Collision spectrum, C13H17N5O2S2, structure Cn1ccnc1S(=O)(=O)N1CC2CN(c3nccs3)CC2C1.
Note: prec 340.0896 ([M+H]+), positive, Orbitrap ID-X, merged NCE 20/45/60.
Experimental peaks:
- 44.049[6] = C2H6N+
- 68.049[4] = C4H6N+
- 80.049[4] = C5H6N+
- 82.065[7] = C5H8N+
- 83.060[4] = C4H7N2+
- 94.065[6] = C6H8N+
- 95.073[5] = C6H9N+
- 99.013[8] = C4H5NS+
- 113.017[4] = C4H5N2S+
- 115.032[7] = C4H7N2S+
- 127.032[10] = C5H7N2S+
- 140.040[4] = C6H8N2S+
- 151.032[8] = C7H7N2S+
- 152.040[4] = C7H8N2S+
- 210.106[4]
- 340.089[100] = C13H18N5O2S2+
